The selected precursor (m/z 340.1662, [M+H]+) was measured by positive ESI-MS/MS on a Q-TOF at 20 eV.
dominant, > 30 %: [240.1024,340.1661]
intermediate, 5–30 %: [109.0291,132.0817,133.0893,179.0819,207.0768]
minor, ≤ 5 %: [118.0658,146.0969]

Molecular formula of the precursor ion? C19H22N3O3+
Which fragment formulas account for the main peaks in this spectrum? 240.1024 C15H14NO2+; 207.0768 C10H11N2O3+; 179.0819 C9H11N2O2+; 133.0893 C9H11N+; 132.0817 C9H10N+; 109.0291 C6H5O2+
State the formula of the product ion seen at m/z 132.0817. C9H10N+
What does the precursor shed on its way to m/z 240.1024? C4H8N2O
Which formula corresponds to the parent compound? C19H21N3O3
IHD? 11
Resolved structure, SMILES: CC1Cc2ccccc2N1Cc1occc1C(=O)N1CCNC(=O)C1
